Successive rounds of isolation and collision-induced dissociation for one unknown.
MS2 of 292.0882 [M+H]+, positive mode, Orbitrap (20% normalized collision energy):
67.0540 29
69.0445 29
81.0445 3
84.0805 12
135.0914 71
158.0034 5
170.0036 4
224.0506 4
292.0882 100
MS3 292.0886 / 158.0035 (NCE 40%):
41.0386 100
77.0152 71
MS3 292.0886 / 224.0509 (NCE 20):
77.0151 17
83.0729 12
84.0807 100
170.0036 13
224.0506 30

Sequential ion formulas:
C11H19ClN3O2S+, minus C8H10N2 gives C3H9ClNO2S+
C11H19ClN3O2S+, minus C3H4N2 gives C8H15ClNO2S+
Chemical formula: C11H18ClN3O2S. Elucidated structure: O=S(=O)(CCCCl)NC1CC(Cn2cccn2)C1.
